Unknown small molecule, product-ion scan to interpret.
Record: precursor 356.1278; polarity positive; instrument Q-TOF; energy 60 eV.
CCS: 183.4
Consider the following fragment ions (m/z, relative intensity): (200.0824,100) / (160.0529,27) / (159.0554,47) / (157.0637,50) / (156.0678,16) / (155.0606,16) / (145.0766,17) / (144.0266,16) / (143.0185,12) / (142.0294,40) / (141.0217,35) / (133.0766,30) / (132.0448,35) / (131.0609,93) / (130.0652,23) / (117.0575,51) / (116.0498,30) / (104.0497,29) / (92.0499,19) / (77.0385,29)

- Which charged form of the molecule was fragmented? [M+H]+
- Best-matching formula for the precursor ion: C18H19ClN5O+
- Base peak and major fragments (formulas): 200.0824 C11H10N3O+; 141.0217 C6H6ClN2+; 133.0766 C8H9N2+; 132.0448 C8H6NO+; 131.0609 C8H7N2+
- Suggest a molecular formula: C18H18ClN5O
- Proposed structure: Cc1cc(NC(=O)c2nc(C(C)C)ncc2Cl)n(-c2ccccc2)n1
- Identify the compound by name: 5-chloro-N-(3-methyl-1-phenyl-1H-pyrazol-5-yl)-2-(propan-2-yl)pyrimidine-4-carboxamide
